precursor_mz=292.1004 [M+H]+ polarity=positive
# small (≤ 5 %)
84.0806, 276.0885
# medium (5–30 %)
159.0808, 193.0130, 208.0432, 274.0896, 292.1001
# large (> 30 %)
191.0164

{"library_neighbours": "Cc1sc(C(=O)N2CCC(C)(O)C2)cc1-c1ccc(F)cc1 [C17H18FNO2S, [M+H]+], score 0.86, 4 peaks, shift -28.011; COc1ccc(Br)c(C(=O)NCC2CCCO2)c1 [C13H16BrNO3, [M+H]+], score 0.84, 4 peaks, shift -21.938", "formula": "C15H17NO3S", "fragments": "274.0896 C15H16NO2S+; 208.0432 C10H10NO2S+; 191.0164 C10H7O2S+", "rdbe": "8", "smiles": "Cc1ccc(-c2ccc(C(=O)NCC3(CO)CC3)s2)o1", "instrument": "Bruker timsTOF Pro 2", "collision_energy": "20 eV", "ccs": "169.9"}
